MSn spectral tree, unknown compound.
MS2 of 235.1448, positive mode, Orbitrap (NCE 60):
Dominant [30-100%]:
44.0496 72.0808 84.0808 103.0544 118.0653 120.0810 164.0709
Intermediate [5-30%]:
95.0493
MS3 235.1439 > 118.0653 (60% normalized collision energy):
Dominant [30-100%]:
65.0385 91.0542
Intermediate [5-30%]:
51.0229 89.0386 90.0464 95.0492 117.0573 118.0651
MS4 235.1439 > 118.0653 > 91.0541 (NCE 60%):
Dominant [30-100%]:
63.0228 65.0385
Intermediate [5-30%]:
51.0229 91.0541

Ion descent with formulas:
C13H19N2O2+ -(C5H11NO2)-> C8H8N+ -(CHN)-> C7H7+
1. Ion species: [M+H]+
2. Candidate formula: C13H18N2O2
3. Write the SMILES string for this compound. CCN1CCN(c2ccc(C(=O)O)cc2)CC1
4. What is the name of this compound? 4-(4-ETHYLPIPERAZIN-1-YL)BENZOIC ACID
